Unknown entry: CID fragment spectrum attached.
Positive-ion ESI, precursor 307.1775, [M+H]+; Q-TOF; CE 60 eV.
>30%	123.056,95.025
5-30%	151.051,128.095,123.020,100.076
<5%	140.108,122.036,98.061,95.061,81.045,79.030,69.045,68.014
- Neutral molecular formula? C15H22N4O3
- Which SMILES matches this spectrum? CCOc1cnc(C(=O)N2CCC(N3CCOCC3)C2)cn1
- What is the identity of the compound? 4-[1-(5-ethoxypyrazine-2-carbonyl)pyrrolidin-3-yl]morpholine
